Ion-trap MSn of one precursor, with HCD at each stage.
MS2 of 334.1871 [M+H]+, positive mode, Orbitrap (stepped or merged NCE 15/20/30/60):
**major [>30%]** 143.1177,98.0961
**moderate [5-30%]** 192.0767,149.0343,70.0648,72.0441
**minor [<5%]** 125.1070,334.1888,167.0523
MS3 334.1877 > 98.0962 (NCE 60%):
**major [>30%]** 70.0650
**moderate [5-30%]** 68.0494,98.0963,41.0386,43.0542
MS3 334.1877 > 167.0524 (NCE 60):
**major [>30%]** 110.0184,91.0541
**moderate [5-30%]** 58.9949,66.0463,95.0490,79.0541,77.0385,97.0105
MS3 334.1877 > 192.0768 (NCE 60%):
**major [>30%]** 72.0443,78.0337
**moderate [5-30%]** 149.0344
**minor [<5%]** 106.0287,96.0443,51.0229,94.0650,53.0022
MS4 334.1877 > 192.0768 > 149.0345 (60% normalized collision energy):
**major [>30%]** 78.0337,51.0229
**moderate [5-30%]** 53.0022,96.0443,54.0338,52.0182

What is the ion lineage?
C16H24N5O3+ -(C10H12N4O3)-> C6H12N+
C16H24N5O3+ -(C7H14N2O)-> C9H10N3O2+ -(C2H5N)-> C7H5N2O2+
Question: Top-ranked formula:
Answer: C16H23N5O3
Question: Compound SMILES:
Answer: C1CCN(CC)C(=O)C1NC(=O)Nc1ccc(C(=O)N(C)C)cn1
